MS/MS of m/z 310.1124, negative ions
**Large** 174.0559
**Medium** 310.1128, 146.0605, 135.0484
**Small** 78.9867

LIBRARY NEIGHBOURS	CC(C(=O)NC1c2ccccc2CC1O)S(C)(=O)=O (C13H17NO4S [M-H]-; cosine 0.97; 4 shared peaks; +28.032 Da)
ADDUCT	[M-H]-
NEUTRAL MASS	311.1191
CANDIDATE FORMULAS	C15H21NO4S (+1.8 ppm), C13H23F2NOS2 (+2.5 ppm), C8H16ClF2N9 (+3.7 ppm), C9H22N5O3PS (+5.1 ppm), C13H20F3NO2S (+9.6 ppm); 35 CHNOPSFCl formulas within 10 ppm
FORMULA	C15H21NO4S
SMILES	CC(C)(C)S(=O)(=O)CC(=O)NC1c2ccccc2CC1O
NAME	N-[(1R,2S)-2-hydroxy-2,3-dihydro-1H-inden-1-yl]-2-(2-methylpropane-2-sulfonyl)acetamide
INSTRUMENT	Bruker timsTOF Pro 2
COLLISION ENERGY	20 eV
